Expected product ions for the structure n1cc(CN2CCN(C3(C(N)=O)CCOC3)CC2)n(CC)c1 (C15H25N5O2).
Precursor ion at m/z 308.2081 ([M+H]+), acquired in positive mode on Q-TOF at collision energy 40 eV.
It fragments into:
109.076 100 C6H9N2+
98.084 55 C5H10N2+
97.076 22 C5H9N2+
81.045 20 C4H5N2+
212.139 8 C10H18N3O2+
83.060 3 C4H7N2+
69.045 3 C3H5N2+
167.118 3 C9H15N2O+
CCS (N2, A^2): 178.3
